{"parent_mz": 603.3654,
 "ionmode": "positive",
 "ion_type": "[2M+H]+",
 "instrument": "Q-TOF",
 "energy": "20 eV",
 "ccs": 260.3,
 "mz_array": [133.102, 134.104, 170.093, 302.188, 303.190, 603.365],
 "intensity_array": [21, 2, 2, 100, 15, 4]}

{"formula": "C17H23N3O2", "precursor_ion": "C34H47N6O4+", "groups": "lactam; tertiary amine; benzene ring; piperazine", "name": "8-[(2,4,5-trimethylphenyl)methyl]-octahydro-1H-[1,4]diazino[1,2-a]pyrazine-3,4-dione", "smiles": "C1CN2C(=O)C(=O)NCC2CN1Cc1cc(C)c(C)cc1C"}
